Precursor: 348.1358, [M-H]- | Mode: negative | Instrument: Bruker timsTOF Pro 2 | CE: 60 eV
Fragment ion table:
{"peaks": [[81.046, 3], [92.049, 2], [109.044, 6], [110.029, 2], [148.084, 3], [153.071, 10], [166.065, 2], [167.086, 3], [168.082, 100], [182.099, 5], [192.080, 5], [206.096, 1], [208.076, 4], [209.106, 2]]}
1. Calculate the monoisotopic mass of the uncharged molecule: 349.1426
2. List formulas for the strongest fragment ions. 208.076 C14H10NO-, 182.099 C13H12N-, 168.082 C12H10N-, 153.071 C12H9-, 81.046 C4H5N2-
3. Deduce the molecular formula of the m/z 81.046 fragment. C4H5N2-
4. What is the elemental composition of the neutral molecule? C20H19N3O3
5. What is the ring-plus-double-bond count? 13
6. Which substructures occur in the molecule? amide; benzene ring
7. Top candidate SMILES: C(=O)(C(=O)Nc1ccc(-c2ccccc2)cc1)N(C)c1c(C)noc1C
8. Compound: N'-{[1,1'-biphenyl]-4-yl}-N-(3,5-dimethyl-1,2-oxazol-4-yl)-N-methylethanediamide
